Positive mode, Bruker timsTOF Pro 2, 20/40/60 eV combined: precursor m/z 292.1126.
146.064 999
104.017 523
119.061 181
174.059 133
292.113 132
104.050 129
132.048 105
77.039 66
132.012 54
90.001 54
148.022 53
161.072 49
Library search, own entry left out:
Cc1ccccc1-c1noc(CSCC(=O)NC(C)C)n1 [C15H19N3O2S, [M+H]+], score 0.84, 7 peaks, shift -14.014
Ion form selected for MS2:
[M+H]+
Formula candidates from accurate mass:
C14H17N3O2S (+4.0 ppm), C16H18ClNO2 (+9.3 ppm), C15H18NO3P (+9.9 ppm); 39 CHNOPSFCl formulas within 10 ppm
Assigned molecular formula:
C14H17N3O2S
Q: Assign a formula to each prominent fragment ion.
146.064 C6H12NOS+; 119.061 C7H7N2+; 104.017 C3H6NOS+
Which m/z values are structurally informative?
77.039 = phenyl
Deduced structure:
c1cccc(-c2noc(CSCC(=O)NC(C)C)n2)c1
